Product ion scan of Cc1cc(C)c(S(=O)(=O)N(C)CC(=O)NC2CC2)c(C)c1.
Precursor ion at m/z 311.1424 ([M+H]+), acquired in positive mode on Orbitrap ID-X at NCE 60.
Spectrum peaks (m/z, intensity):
m/z;RelativeIntensity (%)
44.049;57
84.080;10
91.054;32
103.054;4
117.069;9
119.085;100
137.096;6
147.091;4
